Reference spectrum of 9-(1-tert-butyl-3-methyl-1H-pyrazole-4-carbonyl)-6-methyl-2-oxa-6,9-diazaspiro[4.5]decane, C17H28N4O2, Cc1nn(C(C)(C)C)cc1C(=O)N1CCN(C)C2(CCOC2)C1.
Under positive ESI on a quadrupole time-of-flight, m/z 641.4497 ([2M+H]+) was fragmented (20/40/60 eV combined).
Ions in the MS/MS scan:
abundant [> 30 %]: 321.2297 / 165.1031
less abundant [5–30 %]: 109.0402
low abundance [≤ 5 %]: 265.1668
CCS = 258.4
